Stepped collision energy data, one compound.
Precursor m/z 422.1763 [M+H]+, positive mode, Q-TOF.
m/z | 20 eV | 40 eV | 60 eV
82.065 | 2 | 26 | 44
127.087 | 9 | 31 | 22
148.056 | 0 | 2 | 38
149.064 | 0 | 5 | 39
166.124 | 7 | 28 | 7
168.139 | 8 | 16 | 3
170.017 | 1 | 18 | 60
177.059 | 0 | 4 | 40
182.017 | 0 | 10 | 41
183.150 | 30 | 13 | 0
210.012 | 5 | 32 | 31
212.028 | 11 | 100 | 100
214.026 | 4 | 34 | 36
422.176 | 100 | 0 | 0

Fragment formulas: 183.150 C10H19N2O+; 168.139 C10H18NO+; 82.065 C5H8N+. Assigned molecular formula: C20H25ClFN5O2. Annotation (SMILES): Cc1c(C(=O)N2CCC(C3OCCCC3N)CC2)nnn1-c1ccc(F)c(Cl)c1.
